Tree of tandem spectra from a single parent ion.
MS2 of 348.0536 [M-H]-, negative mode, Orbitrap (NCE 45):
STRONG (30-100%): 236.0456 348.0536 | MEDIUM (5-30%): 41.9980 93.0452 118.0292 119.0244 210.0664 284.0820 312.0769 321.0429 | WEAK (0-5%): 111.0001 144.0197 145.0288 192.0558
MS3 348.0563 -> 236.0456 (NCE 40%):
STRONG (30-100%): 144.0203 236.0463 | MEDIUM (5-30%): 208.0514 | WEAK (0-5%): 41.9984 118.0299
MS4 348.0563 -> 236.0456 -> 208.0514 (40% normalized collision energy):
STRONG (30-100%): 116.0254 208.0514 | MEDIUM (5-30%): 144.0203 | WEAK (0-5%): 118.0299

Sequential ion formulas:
C19H11ClN3O2- -(C6H5Cl)-> C13H6N3O2- -(CO)-> C12H6N3O-
1. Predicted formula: C19H12ClN3O2
2. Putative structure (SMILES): O=C(Nc1cncc(-c2nc3ccccc3o2)c1)c1cccc(Cl)c1
